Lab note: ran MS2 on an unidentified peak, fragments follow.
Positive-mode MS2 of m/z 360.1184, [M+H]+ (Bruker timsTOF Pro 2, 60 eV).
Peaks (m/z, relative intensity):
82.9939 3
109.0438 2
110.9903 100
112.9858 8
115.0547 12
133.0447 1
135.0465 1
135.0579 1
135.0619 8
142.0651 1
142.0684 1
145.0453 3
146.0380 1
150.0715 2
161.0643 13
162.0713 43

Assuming [M+H]+, what neutral mass results? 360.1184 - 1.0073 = 359.1111 Da.
Elemental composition C18H18FN3O2S (+2.1 ppm, RDBE 11), picked from 93 formulas within 10 ppm.
Fragments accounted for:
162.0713 C10H9FN+, loss of C8H10N2O2S
145.0453 C10H6F+, loss of C8H13N3O2S
115.0547 C9H7+, loss of C9H12FN3O2S
110.9903 C5H3OS+, loss of C13H16FN3O
82.9939 C4H3S+, loss of C14H16FN3O2
These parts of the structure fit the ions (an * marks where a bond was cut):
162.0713 *CCc1c[nH]c2cc(F)ccc12
110.9903 *C(=O)c1cccs1
82.9939 *c1cccs1
The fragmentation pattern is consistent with CC(NC(=O)c1cccs1)C(=O)NCCc1c[nH]c2cc(F)ccc12, formula C18H18FN3O2S.
